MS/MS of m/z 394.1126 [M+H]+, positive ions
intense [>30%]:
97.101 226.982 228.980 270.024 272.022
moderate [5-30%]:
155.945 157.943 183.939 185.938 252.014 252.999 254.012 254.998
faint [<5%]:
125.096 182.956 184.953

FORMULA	C18H24BrN3O2
RDBE	8
SMILES	O=C(CC1CCCCC1)N1CCN(C(=O)c2ccc(Br)cn2)CC1
INSTRUMENT	Bruker timsTOF Pro 2
COLLISION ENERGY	40 eV
CCS	186.2
